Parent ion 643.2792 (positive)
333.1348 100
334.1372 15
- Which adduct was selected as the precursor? [2M+Na]+
- Composition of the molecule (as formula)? C16H23ClN2O2
- Calculated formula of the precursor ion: C32H46Cl2N4NaO4+
- MS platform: Bruker timsTOF Pro 2
- Which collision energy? stepped 20/40/60 eV
- Collision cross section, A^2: 261.2
